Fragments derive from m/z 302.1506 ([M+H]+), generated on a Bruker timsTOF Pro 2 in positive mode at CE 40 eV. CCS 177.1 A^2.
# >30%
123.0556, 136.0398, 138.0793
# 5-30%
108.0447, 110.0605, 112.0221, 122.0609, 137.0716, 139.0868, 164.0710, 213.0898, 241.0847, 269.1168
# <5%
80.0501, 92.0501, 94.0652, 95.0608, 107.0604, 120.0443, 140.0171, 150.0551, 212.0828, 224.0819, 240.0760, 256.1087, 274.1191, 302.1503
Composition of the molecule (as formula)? C16H19N3O3. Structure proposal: CCOc1nc(C)ccc1C(=O)NCc1ccnc(OC)c1.
